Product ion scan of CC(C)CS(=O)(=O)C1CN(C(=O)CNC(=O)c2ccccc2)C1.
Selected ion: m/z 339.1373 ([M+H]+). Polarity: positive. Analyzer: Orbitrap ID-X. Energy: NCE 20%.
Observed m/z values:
masses <- c(56.0496, 105.0336, 134.0600, 162.0550, 178.0898)
heights <- c(8, 5, 5, 13, 100)
